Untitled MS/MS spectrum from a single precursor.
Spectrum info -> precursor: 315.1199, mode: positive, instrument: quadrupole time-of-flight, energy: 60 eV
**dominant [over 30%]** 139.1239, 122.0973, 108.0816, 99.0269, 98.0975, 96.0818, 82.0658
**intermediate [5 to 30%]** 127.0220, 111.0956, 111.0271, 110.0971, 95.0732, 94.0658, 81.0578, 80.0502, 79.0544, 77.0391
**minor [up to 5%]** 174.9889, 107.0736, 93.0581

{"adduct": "[M+H]+", "neutral_mass": "314.1123", "fragments": "98.0975 C6H12N+, 96.0818 C6H10N+, 82.0658 C5H8N+", "formula": "C14H22N2O2S2", "groups": "tertiary amine, sulfonamide, pyrrolidine, thiophene", "smiles": "Cc1cc(S(=O)(=O)N2CCC3(CCN(C)C3)C2)sc1C"}
